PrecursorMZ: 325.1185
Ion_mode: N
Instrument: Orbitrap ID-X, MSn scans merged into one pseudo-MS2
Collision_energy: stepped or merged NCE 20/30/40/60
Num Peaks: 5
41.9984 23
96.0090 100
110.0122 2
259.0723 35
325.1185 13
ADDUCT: [M-H]-
NEUTRAL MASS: 326.1267
CANDIDATE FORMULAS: C13H27ClN2OS2 (+1.4 ppm), C18H18N2O4 (-2.7 ppm), C8H19ClF4N6O (+3.9 ppm), C11H23N2O7P (+4.6 ppm); 28 CHNOPSFCl formulas within 5 ppm
FORMULA: C18H18N2O4
DIAGNOSTIC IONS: 41.9984 = cyanate
GROUPS: amide, imide, benzene ring
SMILES: CCOc1ccc(C(=O)NN2C(=O)C3C4C=CC(C4)C3C2=O)cc1
NAME: N-(3,5-dioxo-4-azatricyclo[5.2.1.0~2,6~]dec-8-en-4-yl)-4-ethoxybenzamide
